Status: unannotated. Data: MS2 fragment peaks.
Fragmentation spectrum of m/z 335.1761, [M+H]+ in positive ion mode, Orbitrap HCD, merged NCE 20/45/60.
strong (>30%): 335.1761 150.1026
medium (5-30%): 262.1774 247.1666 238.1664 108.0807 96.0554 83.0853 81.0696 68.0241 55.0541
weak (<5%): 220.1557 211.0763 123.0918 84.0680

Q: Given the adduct [M+H]+, what is the neutral mass? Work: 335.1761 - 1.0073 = 334.1688 Da.
22 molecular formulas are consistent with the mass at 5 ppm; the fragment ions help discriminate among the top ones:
C14H22N8S 0.0 ppm, 96%
C11H23FN8OS -3.4 ppm, 86%
C16H23ClN6 +4.6 ppm, 89%
Best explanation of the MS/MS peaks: C14H22N8S (0.0 ppm, RDBE 8).
Peak-by-peak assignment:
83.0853 C6H11+, loss of C8H12N8S
81.0696 C6H9+, loss of C8H14N8S
68.0241 C2H2N3+, loss of C12H21N5S
55.0541 C4H7+, loss of C10H16N8S
Fragment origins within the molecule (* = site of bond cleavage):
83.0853 *CCCCCC*
81.0696 *CCCCCC*
68.0241 *c1ncn(*)n1
Chemical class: Organoheterocyclic compounds > Triazines > Aminotriazines
It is 4-(AZEPAN-1-YL)-N,N-DIMETHYL-6-[3-(METHYLSULFANYL)-1H-1,2,4-TRIAZOL-1-YL]-1,3,5-TRIAZIN-2-AMINE, C14H22N8S; SMILES string CSc1ncn(-c2nc(N(C)C)nc(N3CCCCCC3)n2)n1.
